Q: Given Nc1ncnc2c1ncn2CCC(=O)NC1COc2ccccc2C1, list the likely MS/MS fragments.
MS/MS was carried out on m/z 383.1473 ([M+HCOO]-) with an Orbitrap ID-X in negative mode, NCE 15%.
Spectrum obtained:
44.998 13
134.047 23
337.142 100
